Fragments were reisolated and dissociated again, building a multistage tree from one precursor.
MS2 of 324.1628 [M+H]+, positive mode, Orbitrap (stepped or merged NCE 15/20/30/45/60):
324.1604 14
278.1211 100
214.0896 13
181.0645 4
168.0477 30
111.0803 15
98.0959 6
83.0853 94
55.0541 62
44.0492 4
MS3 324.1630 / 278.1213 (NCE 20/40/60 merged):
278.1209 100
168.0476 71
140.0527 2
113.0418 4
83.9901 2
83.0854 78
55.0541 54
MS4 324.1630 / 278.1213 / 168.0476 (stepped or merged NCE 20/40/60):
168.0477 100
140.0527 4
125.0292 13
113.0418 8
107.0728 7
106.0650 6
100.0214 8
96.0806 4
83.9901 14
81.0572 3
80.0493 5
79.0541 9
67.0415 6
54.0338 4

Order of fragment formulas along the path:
C17H26NO3S+, minus C2H6O gives C15H20NO2S+, minus C7H10O gives C8H10NOS+
Question: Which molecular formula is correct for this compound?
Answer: C17H25NO3S
Question: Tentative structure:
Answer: C(C)OC(=O)c1cc(C(C)C)sc1NC(=O)C1CCCCC1
